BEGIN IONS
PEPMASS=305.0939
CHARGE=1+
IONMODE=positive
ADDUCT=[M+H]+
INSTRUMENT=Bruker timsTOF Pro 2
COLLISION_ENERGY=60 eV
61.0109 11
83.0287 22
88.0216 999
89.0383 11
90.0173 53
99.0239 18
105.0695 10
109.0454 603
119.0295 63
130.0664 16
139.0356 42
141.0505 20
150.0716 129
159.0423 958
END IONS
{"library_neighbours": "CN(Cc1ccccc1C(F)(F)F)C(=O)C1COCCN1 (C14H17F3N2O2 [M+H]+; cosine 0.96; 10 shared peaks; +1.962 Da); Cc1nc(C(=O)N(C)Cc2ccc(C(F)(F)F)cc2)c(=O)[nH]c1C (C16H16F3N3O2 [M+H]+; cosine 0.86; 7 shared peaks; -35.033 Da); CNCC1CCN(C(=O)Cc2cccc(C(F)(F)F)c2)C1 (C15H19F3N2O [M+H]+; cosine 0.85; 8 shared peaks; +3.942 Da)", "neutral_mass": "304.0857", "formula": "C13H15F3N2OS", "precursor_ion": "C13H16F3N2OS+", "rdbe": "6", "name": "(4S)-N-methyl-N-{[2-(trifluoromethyl)phenyl]methyl}-1,3-thiazolidine-4-carboxamide", "smiles": "CN(Cc1ccccc1C(F)(F)F)C(=O)C1CSCN1"}
